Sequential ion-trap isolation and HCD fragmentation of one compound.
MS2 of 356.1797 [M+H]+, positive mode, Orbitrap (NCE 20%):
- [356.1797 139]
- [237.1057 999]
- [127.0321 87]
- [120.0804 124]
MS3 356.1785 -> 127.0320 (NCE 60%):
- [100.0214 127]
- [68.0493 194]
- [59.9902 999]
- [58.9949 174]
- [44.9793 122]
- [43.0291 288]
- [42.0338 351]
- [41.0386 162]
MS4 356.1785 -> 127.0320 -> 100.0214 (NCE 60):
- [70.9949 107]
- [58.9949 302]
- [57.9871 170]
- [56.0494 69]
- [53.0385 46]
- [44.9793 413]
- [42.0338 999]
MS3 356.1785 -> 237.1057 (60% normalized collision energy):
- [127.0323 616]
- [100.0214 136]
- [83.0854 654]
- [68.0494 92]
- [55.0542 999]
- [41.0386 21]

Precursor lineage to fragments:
C20H26N3OS+ -(C15H19NO)-> C5H7N2S+ -(CHN)-> C4H6NS+
C20H26N3OS+ -(C8H9N)-> C12H17N2OS+
1. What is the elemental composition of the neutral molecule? C20H25N3OS
2. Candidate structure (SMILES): O=C(Nc1nc2c(s1)CN(Cc1ccccc1)CC2)C1CCCCC1
3. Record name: N-{5-BENZYL-4H,5H,6H,7H-[1,3]THIAZOLO[5,4-C]PYRIDIN-2-YL}CYCLOHEXANECARBOXAMIDE
